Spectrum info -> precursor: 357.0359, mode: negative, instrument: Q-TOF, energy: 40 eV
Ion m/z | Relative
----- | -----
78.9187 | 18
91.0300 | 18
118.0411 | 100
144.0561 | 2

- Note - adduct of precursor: [M-H]-
- Enter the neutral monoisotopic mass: 358.0429
- Molecular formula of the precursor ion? C16H14BrN4O-
- Can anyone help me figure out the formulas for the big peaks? 118.0411 C6H4N3-, 91.0300 C5H3N2-, 78.9187 Br-
- What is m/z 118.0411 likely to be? C6H4N3-
- Precursor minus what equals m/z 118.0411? C10H10BrNO
- Characteristic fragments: 78.9187 = bromide
- Composition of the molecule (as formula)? C16H15BrN4O
- Total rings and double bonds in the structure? 11
- Can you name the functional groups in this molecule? amide, nitrile, benzene ring, pyridine, aryl bromide
- Translate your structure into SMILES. Cc1ccc(Br)cc1C(=O)NCCNc1ccc(C#N)cn1
